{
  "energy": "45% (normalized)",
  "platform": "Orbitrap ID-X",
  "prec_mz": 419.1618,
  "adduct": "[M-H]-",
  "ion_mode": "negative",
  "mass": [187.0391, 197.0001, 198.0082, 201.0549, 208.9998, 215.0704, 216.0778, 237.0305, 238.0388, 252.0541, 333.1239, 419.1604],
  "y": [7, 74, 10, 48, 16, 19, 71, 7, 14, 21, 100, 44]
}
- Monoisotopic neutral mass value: 420.1704
- Which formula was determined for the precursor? C23H28ClO5-
- Can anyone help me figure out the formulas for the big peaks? 333.1239 C19H22ClO3-; 252.0541 C13H13ClO3-; 216.0778 C13H12O3-; 201.0549 C12H9O3-; 197.0001 C9H6ClO3-
- Write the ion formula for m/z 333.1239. C19H22ClO3-
- Mass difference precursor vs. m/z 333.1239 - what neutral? C4H6O2
- Which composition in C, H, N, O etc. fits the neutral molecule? C23H29ClO5
- RDB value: 9
- Compound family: Lipids and lipid-like molecules > Prenol lipids > Terpene glycosides
- Please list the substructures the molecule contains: ketone; aldehyde; phenol; benzene ring; aryl chloride
- What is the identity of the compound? Ascofuranone
- Which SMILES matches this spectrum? CC(=CCc1c(O)c(Cl)c(C)c(C=O)c1O)CCC=C(C)C1CC(=O)C(C)(C)O1
- In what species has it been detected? Septoria viciae, Ascochyta viciae, Acremonium egyptiacum
